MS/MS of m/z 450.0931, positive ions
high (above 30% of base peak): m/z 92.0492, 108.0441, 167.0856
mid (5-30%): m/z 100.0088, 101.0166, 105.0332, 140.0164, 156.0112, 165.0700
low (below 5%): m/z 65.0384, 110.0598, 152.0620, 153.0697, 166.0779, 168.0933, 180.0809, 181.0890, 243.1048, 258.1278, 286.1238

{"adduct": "[M+H]+", "neutral_mass": "449.0868", "formula": "C23H19N3O3S2", "groups": "amide, sulfonamide, benzene ring, thiazole", "smiles": "O=C(Nc1ccc(S(=O)(=O)Nc2nccs2)cc1)C(c1ccccc1)c1ccccc1", "instrument": "Orbitrap ID-X", "collision_energy": "NCE 60%"}
